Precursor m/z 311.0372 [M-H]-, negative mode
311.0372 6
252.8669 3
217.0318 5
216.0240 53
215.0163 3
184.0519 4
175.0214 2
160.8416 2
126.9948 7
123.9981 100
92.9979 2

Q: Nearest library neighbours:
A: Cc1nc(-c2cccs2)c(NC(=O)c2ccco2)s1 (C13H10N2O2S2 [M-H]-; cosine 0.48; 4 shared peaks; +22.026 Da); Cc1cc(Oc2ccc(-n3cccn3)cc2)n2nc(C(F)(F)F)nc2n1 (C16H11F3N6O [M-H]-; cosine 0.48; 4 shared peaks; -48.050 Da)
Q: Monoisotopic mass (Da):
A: 312.0456
Q: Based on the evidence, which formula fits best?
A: C17H12O4S
Q: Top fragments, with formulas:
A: 217.0318 C12H9O2S-, 216.0240 C12H8O2S-, 123.9981 C6H4OS-
Q: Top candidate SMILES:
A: O=C(Oc1ccc(Sc2ccc(O)cc2)cc1)c1ccco1
Q: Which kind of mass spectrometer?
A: Orbitrap ID-X
Q: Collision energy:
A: 45% (normalized)
